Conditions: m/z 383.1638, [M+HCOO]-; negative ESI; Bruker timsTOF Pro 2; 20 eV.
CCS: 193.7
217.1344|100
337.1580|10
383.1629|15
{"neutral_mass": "338.1664", "candidate_formulas": "C18H19FN6 (+0.2 ppm), C16H28ClFO4 (-1.2 ppm), C17H26N2O3S (-2.4 ppm), C11H24FN6O3P (+7.2 ppm), C12H26N4O5S (+9.5 ppm); 46 CHNOPSFCl formulas within 10 ppm", "formula": "C17H26N2O3S", "fragments": "337.1580 C17H25N2O3S-; 217.1344 C13H17N2O-", "groups": "sulfone, urea, benzene ring", "smiles": "CCS(=O)(=O)CCNC(=O)NC(C)c1ccc2c(c1)CCCC2"}
